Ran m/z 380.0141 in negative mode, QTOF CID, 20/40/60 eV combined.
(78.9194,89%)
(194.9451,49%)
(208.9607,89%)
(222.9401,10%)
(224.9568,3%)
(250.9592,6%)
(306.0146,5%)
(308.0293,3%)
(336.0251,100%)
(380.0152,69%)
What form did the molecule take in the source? [M-H]-. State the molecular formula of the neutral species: C16H16BrNO5. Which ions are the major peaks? 336.0251 C15H15BrNO3-, 194.9451 C8H4BrO-, 78.9194 Br-. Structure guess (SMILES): Brc1ccc2oc(C(=O)N(CC(=O)O)C3CCOCC3)cc2c1.
